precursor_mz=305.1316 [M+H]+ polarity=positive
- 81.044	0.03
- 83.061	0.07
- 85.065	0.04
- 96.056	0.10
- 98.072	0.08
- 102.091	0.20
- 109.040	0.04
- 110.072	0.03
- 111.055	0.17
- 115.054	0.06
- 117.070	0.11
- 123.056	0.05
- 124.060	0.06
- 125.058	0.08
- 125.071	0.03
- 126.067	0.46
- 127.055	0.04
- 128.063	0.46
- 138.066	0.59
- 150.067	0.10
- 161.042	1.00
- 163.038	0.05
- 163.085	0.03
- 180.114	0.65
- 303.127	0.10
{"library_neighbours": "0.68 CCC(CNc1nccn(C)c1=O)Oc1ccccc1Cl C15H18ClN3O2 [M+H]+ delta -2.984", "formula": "C16H20N2O2S", "fragments": "161.042 C10H9S+, 123.056 C6H7N2O+, 111.055 C5H7N2O+, 109.040 C5H5N2O+, 102.091 C5H12NO+, 98.072 C6H10O+, 96.056 C6H8O+, 83.061 C4H7N2+", "smiles": "CC(NC(=O)NC1CCOCC1)c1cc2ccccc2s1", "instrument": "Bruker timsTOF Pro 2", "collision_energy": "20/40/60 eV combined", "ccs": "169.8"}
